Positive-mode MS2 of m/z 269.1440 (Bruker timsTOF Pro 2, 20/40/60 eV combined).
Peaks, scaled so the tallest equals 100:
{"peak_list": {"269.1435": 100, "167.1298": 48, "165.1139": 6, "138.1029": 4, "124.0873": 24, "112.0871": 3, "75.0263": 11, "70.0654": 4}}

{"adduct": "[M+H]+", "neutral_mass": "268.1358", "formula": "C12H20N4OS", "rdbe": "5", "smiles": "CSCCC(=O)N1CCn2c(nnc2C(C)C)C1"}
